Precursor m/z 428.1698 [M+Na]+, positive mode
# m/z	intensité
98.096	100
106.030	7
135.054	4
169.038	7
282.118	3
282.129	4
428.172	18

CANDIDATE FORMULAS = C22H23N5O3 (+1.2 ppm), C15H33Cl2N3O5 (+2.1 ppm), C12H30ClFN7O3P (-3.6 ppm), C15H34ClFN3O2PS (+5.9 ppm), C27H23N3O (-8.7 ppm); 106 CHNOPSFCl formulas within 10 ppm
FORMULA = C22H23N5O3
SMILES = c1ncccc1C(=O)NCC(=O)N1CCCCCC1c1noc(-c2ccccc2)n1
INSTRUMENT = Bruker timsTOF Pro 2
COLLISION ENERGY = 40 eV
CCS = 203.0
